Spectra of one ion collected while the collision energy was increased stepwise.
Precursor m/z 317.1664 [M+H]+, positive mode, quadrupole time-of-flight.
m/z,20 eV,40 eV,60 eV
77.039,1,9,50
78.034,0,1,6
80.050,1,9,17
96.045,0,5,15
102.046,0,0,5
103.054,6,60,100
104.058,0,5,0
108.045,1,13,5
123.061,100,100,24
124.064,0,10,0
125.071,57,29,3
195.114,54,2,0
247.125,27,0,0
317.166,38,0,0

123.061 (C8H8F+) dominates at low energy and 103.054 (C8H7+) at high energy.
fragments: 247.125 C14H16FN2O+; 195.114 C10H15N2O2+; 125.071 C6H9N2O+; 123.061 C8H8F+; 108.045 C6H6NO+; 103.054 C8H7+; 96.045 C5H6NO+; 80.050 C5H6N+
formula: C18H21FN2O2
name: [1-(3-fluorophenyl)ethyl]({[2-(oxolan-3-yloxy)pyridin-4-yl]methyl})amine
smiles: CC(NCc1ccnc(OC2CCOC2)c1)c1cccc(F)c1
